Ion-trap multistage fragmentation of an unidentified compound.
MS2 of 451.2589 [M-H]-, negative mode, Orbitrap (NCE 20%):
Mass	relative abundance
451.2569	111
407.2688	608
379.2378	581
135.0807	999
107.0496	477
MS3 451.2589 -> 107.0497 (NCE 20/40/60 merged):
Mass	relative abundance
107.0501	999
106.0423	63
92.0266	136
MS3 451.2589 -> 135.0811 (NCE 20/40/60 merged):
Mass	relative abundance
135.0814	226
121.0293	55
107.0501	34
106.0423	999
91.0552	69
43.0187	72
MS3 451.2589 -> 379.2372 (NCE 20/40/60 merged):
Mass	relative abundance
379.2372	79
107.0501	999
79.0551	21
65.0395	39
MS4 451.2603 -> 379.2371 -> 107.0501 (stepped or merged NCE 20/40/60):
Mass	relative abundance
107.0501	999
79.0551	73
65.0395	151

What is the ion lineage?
C27H35N2O4- -(C20H28N2O3)-> C7H7O-
C27H35N2O4- -(C18H24N2O3)-> C9H11O-
C27H35N2O4- -(C3H4O2)-> C24H31N2O2- -(C17H24N2O)-> C7H7O-
Question: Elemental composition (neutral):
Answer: C27H36N2O4
Question: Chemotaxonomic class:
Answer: Phenylpiperidines
Question: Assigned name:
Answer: Repaglinide
Question: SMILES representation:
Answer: CCOc1cc(CC(=O)NC(CC(C)C)c2ccccc2N2CCCCC2)ccc1C(=O)O
